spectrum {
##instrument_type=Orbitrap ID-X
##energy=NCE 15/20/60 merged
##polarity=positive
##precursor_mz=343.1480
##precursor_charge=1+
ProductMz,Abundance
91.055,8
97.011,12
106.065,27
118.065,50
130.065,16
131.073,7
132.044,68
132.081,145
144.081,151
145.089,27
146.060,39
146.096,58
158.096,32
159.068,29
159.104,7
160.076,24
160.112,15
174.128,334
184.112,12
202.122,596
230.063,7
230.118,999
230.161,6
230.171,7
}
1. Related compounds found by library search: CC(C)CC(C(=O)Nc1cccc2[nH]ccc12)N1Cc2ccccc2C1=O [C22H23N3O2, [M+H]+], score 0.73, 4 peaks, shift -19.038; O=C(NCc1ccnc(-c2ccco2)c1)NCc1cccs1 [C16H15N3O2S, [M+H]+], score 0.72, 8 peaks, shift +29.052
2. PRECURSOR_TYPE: [M+H]+
3. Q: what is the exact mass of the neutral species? 342.1402
4. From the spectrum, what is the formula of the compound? C19H22N2O2S
5. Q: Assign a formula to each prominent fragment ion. 230.118 C14H16NO2+; 202.122 C13H16NO+; 174.128 C12H16N+; 144.081 C10H10N+; 132.081 C9H10N+
6. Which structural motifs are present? amide, lactam, benzene ring, thiophene
7. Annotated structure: CCC(C(=O)NCc1cccs1)N1C(=O)CCCc2ccccc21
8. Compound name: 2-(2-OXO-2,3,4,5-TETRAHYDRO-1H-1-BENZAZEPIN-1-YL)-N-[(THIOPHEN-2-YL)METHYL]BUTANAMIDE
